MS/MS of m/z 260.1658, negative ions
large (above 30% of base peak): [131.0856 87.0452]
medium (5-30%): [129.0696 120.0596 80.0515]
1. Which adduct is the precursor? [M-H]-
2. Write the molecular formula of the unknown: C16H23NO2
3. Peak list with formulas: 131.0856 C10H11-; 129.0696 C10H9-; 87.0452 C4H7O2-; 80.0515 C5H6N-
4. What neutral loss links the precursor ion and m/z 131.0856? C6H11NO2
5. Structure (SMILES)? CC(C)(C(=O)O)C(NCC1CCC1)c1ccccc1
6. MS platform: Bruker timsTOF Pro 2
7. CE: 40 eV
8. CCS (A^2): 169.8
